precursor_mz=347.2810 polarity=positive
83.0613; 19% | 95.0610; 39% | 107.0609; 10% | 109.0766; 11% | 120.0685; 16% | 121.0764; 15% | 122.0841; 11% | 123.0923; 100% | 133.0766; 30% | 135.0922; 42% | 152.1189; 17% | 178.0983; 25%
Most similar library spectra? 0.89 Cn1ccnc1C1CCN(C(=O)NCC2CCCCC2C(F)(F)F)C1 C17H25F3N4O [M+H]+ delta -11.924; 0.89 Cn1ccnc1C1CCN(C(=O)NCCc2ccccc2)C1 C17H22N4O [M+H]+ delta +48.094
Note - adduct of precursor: [M+H]+
State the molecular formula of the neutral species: C20H34N4O
How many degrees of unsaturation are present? 6
Which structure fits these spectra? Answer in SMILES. Cn1ccnc1C1CCN(C(=O)NC2CCCC(C(C)(C)C)CC2)C1
Instrument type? Bruker timsTOF Pro 2
Which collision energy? 60 eV
Collision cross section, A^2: 195.1
